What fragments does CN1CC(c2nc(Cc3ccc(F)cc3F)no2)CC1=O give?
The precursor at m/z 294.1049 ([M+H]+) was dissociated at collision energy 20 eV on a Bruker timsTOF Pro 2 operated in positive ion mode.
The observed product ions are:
m_z:83.049 h:21 ion:C5H7O+ | m_z:98.061 h:484 ion:C5H8NO+ | m_z:126.056 h:78 | m_z:127.036 h:951 ion:C7H5F2+ | m_z:153.047 h:25 | m_z:169.058 h:86 ion:C8H7F2N2+ | m_z:223.068 h:126 ion:C11H9F2N2O+ | m_z:251.062 h:55 ion:C12H9F2N2O2+ | m_z:294.105 h:999 ion:C14H14F2N3O2+
CCS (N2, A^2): 168.2
